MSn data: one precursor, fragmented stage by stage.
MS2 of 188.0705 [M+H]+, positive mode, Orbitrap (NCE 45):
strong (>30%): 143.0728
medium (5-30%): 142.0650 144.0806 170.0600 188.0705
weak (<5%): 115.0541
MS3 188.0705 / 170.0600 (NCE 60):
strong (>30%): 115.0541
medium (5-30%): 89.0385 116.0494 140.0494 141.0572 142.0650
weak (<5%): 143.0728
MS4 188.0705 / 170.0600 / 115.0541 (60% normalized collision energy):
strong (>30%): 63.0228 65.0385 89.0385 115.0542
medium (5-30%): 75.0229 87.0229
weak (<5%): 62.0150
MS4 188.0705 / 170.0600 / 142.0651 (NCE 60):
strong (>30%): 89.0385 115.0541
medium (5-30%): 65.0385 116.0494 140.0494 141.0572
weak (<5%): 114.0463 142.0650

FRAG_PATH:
C11H10NO2+, minus H2O gives C11H8NO+, minus C2HNO gives C9H7+
C11H10NO2+, minus H2O gives C11H8NO+, minus CO gives C10H8N+
1. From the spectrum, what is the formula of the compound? C11H9NO2
2. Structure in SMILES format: O=C(O)Cc1cncc2ccccc12
3. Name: 2-(isoquinolin-4-yl)acetic acid
